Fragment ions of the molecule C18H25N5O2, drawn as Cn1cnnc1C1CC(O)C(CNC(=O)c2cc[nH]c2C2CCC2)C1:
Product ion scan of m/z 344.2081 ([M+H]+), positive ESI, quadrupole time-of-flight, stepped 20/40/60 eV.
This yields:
84.0556 [3]
92.0498 [7]
120.0447 [100]
148.0762 [98]
150.1031 [2]
162.1029 [12]
179.1289 [10]
180.1174 [6]
197.1400 [37]
223.1193 [6]
326.1980 [4]
344.2085 [27]
CCS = 184.6
